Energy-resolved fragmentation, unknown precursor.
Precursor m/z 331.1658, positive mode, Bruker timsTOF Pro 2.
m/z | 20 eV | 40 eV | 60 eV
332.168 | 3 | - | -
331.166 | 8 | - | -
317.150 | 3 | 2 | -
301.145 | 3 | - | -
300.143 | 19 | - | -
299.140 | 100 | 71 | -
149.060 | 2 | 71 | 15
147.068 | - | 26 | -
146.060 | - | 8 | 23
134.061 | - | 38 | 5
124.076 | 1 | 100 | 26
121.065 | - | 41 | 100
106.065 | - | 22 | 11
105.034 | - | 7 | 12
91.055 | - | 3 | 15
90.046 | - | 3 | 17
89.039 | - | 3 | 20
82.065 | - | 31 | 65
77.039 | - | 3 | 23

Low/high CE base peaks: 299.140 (C17H19N2O3+) / 121.065 (C8H9O+).
1. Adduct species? [M+H]+
2. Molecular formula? C18H22N2O4
3. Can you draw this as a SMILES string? COC(=O)c1ccc(CNC(=O)CC(C)c2c(C)noc2C)cc1
